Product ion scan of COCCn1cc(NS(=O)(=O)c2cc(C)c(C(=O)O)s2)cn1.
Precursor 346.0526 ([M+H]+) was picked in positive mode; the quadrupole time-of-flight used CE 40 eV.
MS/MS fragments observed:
mass_to_charge: [69.0444, 81.0446, 82.0406, 82.0523, 86.0601, 96.0559, 108.0559, 110.0691, 140.0822, 181.0575, 222.0841, 248.0997]
rel: [6, 3, 3, 4, 25, 27, 9, 3, 52, 2, 100, 32]
ion: ["C3H5N2+", "C4H5N2+", "C3H4N3+", "C4H6N2+", null, "C4H6N3+", "C5H6N3+", null, "C6H10N3O+", null, null, null]
Collision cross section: 180.3
